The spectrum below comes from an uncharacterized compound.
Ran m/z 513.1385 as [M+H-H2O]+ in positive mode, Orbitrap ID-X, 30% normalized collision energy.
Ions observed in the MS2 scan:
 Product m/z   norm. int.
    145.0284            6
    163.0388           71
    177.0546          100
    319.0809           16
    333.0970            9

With [M+H-H2O]+ as the ion type, we get M = 513.1385 + 17.0033 = 530.1418.
5 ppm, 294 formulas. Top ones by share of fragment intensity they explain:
C22H30F4O6S2 -0.4 ppm, 100%
C21H27ClN4O10 +0.4 ppm, 100%
C16H24F2N6O12 -0.4 ppm, 100%
C20H27N4O11P +0.7 ppm, 100%
C26H26O12 -1.2 ppm, 100%
Parsimony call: C26H26O12 (-1.2 ppm, RDBE 14) beats C22H30F4O6S2, which covers the fragments equally but needs more heteroatom kinds.
MS2 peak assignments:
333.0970 C17H17O7+, loss of C9H8O4
319.0809 C16H15O7+, loss of C10H10O4
177.0546 C10H9O3+, loss of C16H16O8; feruloyl acylium
163.0388 C9H7O3+, loss of C17H18O8; caffeoyl acylium
145.0284 C9H5O2+, loss of C17H20O9
Anyone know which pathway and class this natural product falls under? Shikimates and Phenylpropanoids / Phenylpropanoids (C6-C3)
We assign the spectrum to 4-Caffeoyl-5-feruloylquinic acid, formula C26H26O12, SMILES COc1cc(C=CC(=O)OC2CC(O)(C(=O)O)CC(O)C2OC(=O)C=Cc2ccc(O)c(O)c2)ccc1O.
